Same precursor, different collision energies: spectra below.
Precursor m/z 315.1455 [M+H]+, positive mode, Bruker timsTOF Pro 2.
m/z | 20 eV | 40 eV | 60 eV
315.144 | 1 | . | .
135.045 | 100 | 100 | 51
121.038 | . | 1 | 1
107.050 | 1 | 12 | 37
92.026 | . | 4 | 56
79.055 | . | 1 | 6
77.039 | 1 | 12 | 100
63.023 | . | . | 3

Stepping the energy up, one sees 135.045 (C8H7O2+) lose its lead to 77.039 (C6H5+).
- Write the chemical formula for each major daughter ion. 135.045 C8H7O2+; 107.050 C7H7O+; 92.026 C4H2N3+; 77.039 C6H5+
- Assigned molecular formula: C16H18N4O3
- Report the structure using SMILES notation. COc1ccc(C(=O)NCCNC(=O)c2cncnc2C)cc1
